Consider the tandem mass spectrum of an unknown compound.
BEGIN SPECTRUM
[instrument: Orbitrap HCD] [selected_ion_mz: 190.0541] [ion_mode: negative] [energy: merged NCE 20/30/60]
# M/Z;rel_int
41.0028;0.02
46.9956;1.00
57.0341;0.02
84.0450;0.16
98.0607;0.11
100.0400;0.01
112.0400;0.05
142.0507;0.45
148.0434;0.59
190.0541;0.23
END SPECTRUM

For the [M-H]- case the neutral comes to 190.0541 + 1.0073 = 191.0614 Da.
We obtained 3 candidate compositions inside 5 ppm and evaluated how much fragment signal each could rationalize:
C7H13NO3S -1.2 ppm, 100%
C5H7F2N5O -2.6 ppm, 33%
C8H6FN5 +3.4 ppm, 0%
The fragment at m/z 46.9956 argues against C5H7F2N5O, since only C7H13NO3S gives a fit, namely CH3S-.
C7H13NO3S was retained as the molecular formula: -1.2 ppm, RDBE 2, best fragment agreement.
Product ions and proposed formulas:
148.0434 C5H10NO2S-, loss of ketene (C2H2O)
142.0507 C6H8NO3-, loss of methanethiol (CH4S)
112.0400 C5H6NO2-, loss of C2H6OS
98.0607 C5H8NO-, loss of C2H4O2S
84.0450 C4H6NO-, loss of C3H6O2S
46.9956 CH3S-, loss of C6H9NO3
Superclass/class: Carboxylic acids and derivatives / Amino acids, peptides, and analogues
Identity: N-Acetyl-L-methionine, C7H13NO3S, structure CSCCC(NC(C)=O)C(=O)O.
